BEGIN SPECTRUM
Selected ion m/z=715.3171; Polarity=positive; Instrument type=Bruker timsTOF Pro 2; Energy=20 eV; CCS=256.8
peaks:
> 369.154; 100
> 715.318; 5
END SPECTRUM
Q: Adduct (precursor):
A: [2M+Na]+
Q: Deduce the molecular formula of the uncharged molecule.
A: C17H22N4O4
